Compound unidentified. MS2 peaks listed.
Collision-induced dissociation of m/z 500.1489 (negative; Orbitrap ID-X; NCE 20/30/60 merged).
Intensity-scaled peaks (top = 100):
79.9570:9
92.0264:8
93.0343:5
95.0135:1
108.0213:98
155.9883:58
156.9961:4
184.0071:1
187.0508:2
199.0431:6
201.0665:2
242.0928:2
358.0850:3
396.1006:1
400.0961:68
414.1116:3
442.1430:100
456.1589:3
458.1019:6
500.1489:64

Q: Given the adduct [M-H]-, what is the neutral mass? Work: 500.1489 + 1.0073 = 501.1562 Da.
Elemental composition C24H27N3O7S (-1.6 ppm, RDBE 13), picked from 187 formulas within 5 ppm.
Going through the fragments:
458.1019 C21H20N3O7S-, loss of propene (C3H6)
442.1430 C22H24N3O5S-, loss of C2H2O2
400.0961 C19H18N3O5S-, loss of C5H8O2
199.0431 C9H11O3S-, loss of C15H15N3O4
156.9961 C6H5O3S-, loss of C18H21N3O4
93.0343 C6H5O-, loss of C18H21N3O6S
79.9570 O3S-, loss of C24H26N3O4
Possible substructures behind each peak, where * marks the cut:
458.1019 *Oc1ccc(S(=O)(=O)N2CCN(c3ccc(-c4ncco4)c(OCC(=O)O)c3)CC2)cc1
442.1430 *Oc1cc(N2CCN(S(=O)(=O)c3ccc(OC(C)C)cc3)CC2)ccc1-c1ncco1
400.0961 *Oc1ccc(S(=O)(=O)N2CCN(c3ccc(-c4ncco4)c(O*)c3)CC2)cc1
199.0431 *S(=O)(=O)c1ccc(OC(C)C)cc1
Identified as Asapiprant (C24H27N3O7S); SMILES: O(c1ccc(S(=O)(=O)N2CCN(c3ccc(-c4ncco4)c(OCC(=O)O)c3)CC2)cc1)C(C)C
